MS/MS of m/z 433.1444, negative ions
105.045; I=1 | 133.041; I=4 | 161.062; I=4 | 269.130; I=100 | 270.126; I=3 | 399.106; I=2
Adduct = [M+HCOO]-
Candidate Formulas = C12H26ClFN6O3S (+0.6 ppm), C20H24N2O4S (+1.3 ppm), C18H26F2N2OS2 (+1.9 ppm), C10H25FN8O3S2 (-3.4 ppm), C25H24O2S (-9.0 ppm); 125 CHNOPSFCl formulas within 10 ppm
Formula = C20H24N2O4S
Fragments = 269.130 C16H17N2O2-, 161.062 C10H9O2-, 133.041 C7H5N2O-
Groups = amide, sulfone, methoxy, benzene ring, pyridine
Smiles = C1(N(Cc2cccnc2)C(=O)CCc2cccc(OC)c2)CCS(=O)(=O)C1
Instrument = Bruker timsTOF Pro 2
Collision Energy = 40 eV
Ccs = 196.8
